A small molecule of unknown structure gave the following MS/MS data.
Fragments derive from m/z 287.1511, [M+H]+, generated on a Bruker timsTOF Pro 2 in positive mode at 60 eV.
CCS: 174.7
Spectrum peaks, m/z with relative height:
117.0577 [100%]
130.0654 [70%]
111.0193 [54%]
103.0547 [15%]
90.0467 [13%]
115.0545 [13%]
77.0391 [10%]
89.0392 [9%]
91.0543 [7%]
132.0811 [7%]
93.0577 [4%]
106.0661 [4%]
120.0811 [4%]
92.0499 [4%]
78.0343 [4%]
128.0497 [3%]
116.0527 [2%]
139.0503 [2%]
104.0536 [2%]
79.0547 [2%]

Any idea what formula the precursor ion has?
C15H19N4O2+
Major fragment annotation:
130.0654 C9H8N+; 117.0577 C8H7N+; 111.0193 C4H3N2O2+
Which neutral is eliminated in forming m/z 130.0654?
C6H11N3O2
Assigned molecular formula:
C15H18N4O2
Groups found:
amide; pyridine; pyrazole
Assigned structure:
CCOc1cc(C(=O)NCC2CC2c2cccnc2)n[nH]1
